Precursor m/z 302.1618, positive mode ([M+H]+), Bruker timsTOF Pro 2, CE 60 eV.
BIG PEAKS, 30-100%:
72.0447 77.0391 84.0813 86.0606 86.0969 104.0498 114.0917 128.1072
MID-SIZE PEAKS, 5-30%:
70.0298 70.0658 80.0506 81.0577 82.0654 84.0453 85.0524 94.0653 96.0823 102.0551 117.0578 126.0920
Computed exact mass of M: 301.1539. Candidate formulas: C10H22F3N5S (-0.9 ppm), C15H19N5O2 (+2.2 ppm), C9H21F2N5O4 (-5.4 ppm), C9H24ClN5O4 (+9.4 ppm); 22 CHNOPSFCl formulas within 10 ppm. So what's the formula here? C15H19N5O2. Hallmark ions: 77.0391 = phenyl. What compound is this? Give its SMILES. CC1(C)COCCN1C(=O)Cn1nnc(-c2ccccc2)n1.
